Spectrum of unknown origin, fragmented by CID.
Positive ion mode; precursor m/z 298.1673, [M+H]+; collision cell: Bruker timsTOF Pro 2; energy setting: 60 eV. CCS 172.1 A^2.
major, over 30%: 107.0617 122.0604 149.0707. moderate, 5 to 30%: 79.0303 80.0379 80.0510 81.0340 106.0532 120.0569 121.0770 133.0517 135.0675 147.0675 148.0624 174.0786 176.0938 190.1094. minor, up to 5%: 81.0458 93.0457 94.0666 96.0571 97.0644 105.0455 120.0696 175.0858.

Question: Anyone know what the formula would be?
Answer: C16H19N5O
Question: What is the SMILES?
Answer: Cc1ccccc1OC(C)CNc1ccc2nnc(C)n2n1
